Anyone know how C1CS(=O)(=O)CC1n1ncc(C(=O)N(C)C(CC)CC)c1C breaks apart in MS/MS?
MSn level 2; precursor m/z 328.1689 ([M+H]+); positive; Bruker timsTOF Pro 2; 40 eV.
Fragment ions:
82.0296 3
83.0607 16 C4H7N2+
109.0405 64 C5H5N2O+
119.0171 100 C4H7O2S+
121.0127 4
122.0718 8 C6H8N3+
140.0827 44 C6H10N3O+
166.0978 2 C8H12N3O+
210.1600 3 C11H20N3O+
227.0496 26 C9H11N2O3S+
240.0812 4 C10H14N3O2S+
258.0913 15 C10H16N3O3S+
CCS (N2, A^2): 181.1
